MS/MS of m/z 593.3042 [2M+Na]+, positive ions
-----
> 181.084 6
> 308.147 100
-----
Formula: C14H23NO5
Fragments: 308.147 C14H23NNaO5+
Rdbe: 4
Groups: carboxylic acid; amide; morpholine
Smiles: CC1CCC(CCC(=O)N2CCOCC2CC(=O)O)O1
Instrument: Bruker timsTOF Pro 2
Collision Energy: 40 eV
Ccs: 227.8
